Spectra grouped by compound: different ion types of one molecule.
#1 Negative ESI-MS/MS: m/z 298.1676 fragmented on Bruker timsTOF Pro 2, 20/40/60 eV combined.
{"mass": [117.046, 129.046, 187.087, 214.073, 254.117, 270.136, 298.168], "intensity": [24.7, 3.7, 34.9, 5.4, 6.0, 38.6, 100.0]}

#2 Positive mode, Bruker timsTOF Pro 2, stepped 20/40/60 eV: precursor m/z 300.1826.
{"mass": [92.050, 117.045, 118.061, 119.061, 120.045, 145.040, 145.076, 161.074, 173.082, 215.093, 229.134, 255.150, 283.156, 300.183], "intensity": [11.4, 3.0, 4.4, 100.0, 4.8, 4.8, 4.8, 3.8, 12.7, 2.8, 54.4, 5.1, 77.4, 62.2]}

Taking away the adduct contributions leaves 299.1749 from 298.1676 as [M-H]-, 299.1753 from 300.1826 as [M+H]+.
{"formula": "C16H21N5O", "fragments": "from the [M+H]+ precursor, 283.156 C16H19N4O+; 173.082 C9H9N4+; 120.045 C7H6NO+; 92.050 C6H6N+", "smiles": "NCc1nc(-c2ccc(NC(=O)CCC3CCC3)cc2)n[nH]1"}
